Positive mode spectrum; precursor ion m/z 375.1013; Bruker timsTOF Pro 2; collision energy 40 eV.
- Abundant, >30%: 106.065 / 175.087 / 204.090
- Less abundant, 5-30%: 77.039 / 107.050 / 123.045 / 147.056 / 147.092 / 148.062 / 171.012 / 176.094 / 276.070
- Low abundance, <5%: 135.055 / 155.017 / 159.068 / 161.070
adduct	[M+H]+
formula	C18H18N2O5S
smiles	COc1ccc(S(=O)(=O)Nc2ccc(CN3C(=O)CCC3=O)cc2)cc1
